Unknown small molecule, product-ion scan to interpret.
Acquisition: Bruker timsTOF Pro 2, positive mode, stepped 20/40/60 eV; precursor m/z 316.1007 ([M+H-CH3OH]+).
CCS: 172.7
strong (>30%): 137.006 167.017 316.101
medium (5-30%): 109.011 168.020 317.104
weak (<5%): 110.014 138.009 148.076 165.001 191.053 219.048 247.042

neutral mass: 347.1191
precursor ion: C17H18NO3S+
fragments: 167.017 C8H7O2S+, 137.006 C7H5OS+, 109.011 C6H5S+
formula: C18H21NO4S
rdbe: 9
groups: amide, methoxy, pyrrolidine, furan, thiophene
smiles: C(=O)(c1cc2c(s1)CCOC2)N1CCCC1c1ccc(COC)o1
